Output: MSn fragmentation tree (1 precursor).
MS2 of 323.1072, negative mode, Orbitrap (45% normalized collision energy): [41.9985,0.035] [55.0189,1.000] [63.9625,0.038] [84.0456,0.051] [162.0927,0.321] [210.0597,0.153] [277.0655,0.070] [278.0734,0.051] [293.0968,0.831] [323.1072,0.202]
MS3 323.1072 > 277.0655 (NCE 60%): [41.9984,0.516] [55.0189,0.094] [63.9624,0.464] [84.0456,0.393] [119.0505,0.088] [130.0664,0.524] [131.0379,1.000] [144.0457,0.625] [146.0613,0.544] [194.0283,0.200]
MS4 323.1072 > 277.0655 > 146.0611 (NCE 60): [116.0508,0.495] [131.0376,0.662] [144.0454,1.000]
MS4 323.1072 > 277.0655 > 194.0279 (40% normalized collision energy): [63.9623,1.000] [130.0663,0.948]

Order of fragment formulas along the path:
C15H19N2O4S- -(C2H6O)-> C13H13N2O3S- -(C4H5NO)-> C9H8NO2S-
Q: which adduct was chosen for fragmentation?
[M-H]-
Elemental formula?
C15H20N2O4S
Propose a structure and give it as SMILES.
CN1CCCc2ccc(S(=O)(=O)NC(=O)C3(C)COC3)cc21
